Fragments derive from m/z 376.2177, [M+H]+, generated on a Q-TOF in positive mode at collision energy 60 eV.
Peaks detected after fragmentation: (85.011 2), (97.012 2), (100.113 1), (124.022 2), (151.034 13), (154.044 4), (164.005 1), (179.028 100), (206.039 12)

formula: C19H29N5OS
fragments: 206.039 C9H8N3OS+
smiles: CCc1csc(-n2cc(C(=O)NCC3CCCN(CC(C)C)C3)cn2)n1
